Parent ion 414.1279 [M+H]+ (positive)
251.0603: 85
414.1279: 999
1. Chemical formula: C21H20FN3O3S
2. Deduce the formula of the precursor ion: C21H21FN3O3S+
3. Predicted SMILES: COC(=O)C(CCSC)NC(=O)c1cc(-c2ccccn2)nc2cc(F)ccc12
4. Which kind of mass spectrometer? Orbitrap ID-X
5. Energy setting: NCE 20
